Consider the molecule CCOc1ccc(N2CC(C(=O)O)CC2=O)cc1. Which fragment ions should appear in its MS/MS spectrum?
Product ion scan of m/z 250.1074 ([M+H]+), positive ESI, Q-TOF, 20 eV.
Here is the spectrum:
# weak (0-5%)
232.0969 [C13H14NO3+]	176.0715 [C10H10NO2+]	137.0841 [C8H11NO+]
# medium (5-30%)
204.1025 [C12H14NO2+]	122.0604 [C7H8NO+]
# strong (30-100%)
250.1081 [C13H16NO4+]	150.0920 [C9H12NO+]
